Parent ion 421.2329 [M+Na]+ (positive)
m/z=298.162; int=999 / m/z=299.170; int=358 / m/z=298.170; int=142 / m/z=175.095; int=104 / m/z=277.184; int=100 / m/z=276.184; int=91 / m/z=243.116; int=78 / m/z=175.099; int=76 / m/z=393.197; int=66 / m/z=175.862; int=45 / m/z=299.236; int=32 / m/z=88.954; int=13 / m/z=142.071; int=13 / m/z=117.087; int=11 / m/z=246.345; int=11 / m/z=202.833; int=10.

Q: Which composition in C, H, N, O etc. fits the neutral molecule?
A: C21H30N6O2
Q: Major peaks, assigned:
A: 393.197 C19H26N6NaO2+; 298.162 C14H21N5NaO+; 276.184 C14H22N5O+; 175.099 C9H11N4+; 175.095 C7H12N4Na+
Q: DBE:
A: 10
Q: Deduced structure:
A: Cc1nc(C(=O)N(C)C)nc(N2CCC(NCc3cc(C4CCC4)on3)C2)c1C
Q: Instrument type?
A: Bruker timsTOF Pro 2
Q: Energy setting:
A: 40 eV
Q: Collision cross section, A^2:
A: 207.3
